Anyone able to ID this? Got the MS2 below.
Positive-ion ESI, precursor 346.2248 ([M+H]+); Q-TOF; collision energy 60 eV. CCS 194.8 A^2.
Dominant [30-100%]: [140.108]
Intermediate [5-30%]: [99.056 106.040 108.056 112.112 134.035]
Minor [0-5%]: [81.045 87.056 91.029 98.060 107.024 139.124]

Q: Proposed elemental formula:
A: C18H27N5O2
Q: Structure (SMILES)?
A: CC(C)(C)n1cc(C#N)cc1NC(=O)NCCN1CCCCCC1=O
